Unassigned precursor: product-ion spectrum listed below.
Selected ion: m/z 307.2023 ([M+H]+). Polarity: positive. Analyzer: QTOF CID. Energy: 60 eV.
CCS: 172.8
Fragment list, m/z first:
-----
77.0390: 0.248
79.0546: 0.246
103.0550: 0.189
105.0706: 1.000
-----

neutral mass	306.1943
precursor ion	C17H27N2O3+
diagnostic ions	77.0390 = phenyl
formula	C17H26N2O3
smiles	Cc1ccc(CN(CCO)C(=O)NC(C)C2CCOC2)cc1
